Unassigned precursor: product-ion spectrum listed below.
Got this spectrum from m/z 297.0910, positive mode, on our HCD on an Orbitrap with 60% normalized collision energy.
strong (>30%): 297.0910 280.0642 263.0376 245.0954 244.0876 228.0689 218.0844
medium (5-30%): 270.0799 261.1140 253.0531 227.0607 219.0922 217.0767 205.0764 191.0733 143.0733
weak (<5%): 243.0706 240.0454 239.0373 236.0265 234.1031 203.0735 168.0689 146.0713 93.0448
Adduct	[M+H]+
Formula	C16H13ClN4
Smiles	Nc1ccc(-c2cnc(N)c(-c3ccc(Cl)cc3)c2)cn1
